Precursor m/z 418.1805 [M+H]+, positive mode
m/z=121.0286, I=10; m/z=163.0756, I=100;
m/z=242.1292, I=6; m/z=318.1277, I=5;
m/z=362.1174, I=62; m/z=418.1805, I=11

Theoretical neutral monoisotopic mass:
417.1722
Formula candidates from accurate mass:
C21H27N3O4S (+2.4 ppm), C11H25F2N9O4S (+3.3 ppm), C22H20FN7O (+4.5 ppm); 66 CHNOPSFCl formulas within 5 ppm
Molecular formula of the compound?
C21H27N3O4S
Main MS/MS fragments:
362.1174 C17H20N3O4S+, 163.0756 C10H11O2+, 121.0286 C7H5O2+
SMILES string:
CC(C)Oc1ccc(C(=O)Nc2nc3c(s2)CN(C(=O)OC(C)(C)C)CC3)cc1
Exam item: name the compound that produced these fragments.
autogramin-2
Instrument:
Orbitrap ID-X
Collision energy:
20% (normalized)
